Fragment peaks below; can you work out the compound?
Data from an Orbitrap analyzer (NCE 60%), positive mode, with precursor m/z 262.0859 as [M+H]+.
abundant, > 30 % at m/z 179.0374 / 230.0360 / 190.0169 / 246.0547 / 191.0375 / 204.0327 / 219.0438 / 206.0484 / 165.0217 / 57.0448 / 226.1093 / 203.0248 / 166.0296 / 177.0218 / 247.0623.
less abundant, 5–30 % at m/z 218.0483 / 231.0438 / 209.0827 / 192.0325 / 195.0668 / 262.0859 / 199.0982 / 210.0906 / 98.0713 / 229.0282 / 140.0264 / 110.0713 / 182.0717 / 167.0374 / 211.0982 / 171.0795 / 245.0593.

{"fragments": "247.0623 C11H10ClN5+; 246.0547 C11H9ClN5+; 231.0438 C11H8ClN4+; 230.0360 C11H7ClN4+; 226.1093 C12H12N5+; 209.0827 C12H9N4+; 166.0296 C8H7ClN2+; 165.0217 C8H6ClN2+", "formula": "C12H12ClN5", "smiles": "Cn1ncc(-c2nc3cc(Cl)ccc3n2C)c1N"}
